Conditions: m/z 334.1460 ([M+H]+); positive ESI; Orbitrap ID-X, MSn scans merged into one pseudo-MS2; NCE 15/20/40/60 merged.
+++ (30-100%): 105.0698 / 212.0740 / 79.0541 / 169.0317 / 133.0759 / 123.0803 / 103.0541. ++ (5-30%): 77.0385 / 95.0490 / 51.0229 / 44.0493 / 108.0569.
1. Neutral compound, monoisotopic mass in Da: 333.1399
2. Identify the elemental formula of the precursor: C18H24NO3S+
3. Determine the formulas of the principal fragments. 212.0740 C10H14NO2S+, 105.0698 C8H9+, 79.0541 C6H7+
4. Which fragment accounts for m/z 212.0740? C10H14NO2S+
5. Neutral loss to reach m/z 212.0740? C8H10O
6. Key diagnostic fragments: 77.0385 = phenyl
7. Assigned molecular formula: C18H23NO3S
8. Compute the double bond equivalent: 8
9. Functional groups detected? sulfonamide; benzene ring
10. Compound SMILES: Cc1cc(C)cc(OCCNS(=O)(=O)c2ccc(C)c(C)c2)c1
